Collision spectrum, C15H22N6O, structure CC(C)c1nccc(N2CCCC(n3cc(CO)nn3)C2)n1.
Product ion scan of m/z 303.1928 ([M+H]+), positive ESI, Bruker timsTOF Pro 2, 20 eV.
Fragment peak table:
up to 5%: 245.1767 / 164.1181 / 176.1182
5 to 30%: 150.1035
over 30%: 303.1932 / 204.1497 / 275.1870
Ion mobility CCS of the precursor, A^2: 169.4
